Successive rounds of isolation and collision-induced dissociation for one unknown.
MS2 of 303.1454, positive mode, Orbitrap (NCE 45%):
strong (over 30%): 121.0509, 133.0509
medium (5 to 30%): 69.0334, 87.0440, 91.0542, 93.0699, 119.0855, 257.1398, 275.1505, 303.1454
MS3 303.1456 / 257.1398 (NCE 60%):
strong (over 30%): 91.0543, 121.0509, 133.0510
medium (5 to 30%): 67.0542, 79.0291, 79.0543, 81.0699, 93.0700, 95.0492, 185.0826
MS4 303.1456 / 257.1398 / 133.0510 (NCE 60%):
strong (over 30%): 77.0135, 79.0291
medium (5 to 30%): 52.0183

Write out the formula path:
C15H19N4O3+, minus CH2O2 gives C14H17N4O+, minus C8H12O gives C6H5N4+
1. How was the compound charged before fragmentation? [M+H]+
2. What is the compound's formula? C15H18N4O3
3. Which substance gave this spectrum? (2R,5S)-5-[1-(5-cyanopyrimidin-4-yl)piperidin-4-yl]oxolane-2-carboxylic acid
4. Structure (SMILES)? N#Cc1cncnc1N1CCC(C2CCC(C(=O)O)O2)CC1
